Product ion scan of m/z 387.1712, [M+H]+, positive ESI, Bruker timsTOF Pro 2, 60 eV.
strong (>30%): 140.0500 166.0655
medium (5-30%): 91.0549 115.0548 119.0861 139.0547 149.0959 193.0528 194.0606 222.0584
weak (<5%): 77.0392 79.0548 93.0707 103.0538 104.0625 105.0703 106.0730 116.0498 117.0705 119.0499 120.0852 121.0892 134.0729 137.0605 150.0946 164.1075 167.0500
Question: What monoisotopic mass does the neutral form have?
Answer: 386.1630
Question: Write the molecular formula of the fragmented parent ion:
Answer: C24H23N2O3+
Question: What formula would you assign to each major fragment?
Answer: 166.0655 C12H8N+, 149.0959 C10H13O+, 140.0500 C10H6N+, 139.0547 C11H7+, 119.0861 C9H11+
Question: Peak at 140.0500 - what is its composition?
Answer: C10H6N+
Question: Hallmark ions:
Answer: 77.0392 = phenyl
Question: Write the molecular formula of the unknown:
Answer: C24H22N2O3
Question: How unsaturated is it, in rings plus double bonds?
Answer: 15
Question: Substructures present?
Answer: amide; methoxy; nitrile; benzene ring
Question: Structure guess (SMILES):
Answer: COc1cc(C)c(NC(=O)c2cccc(Oc3ccc(C#N)cc3)c2)c(C)c1C
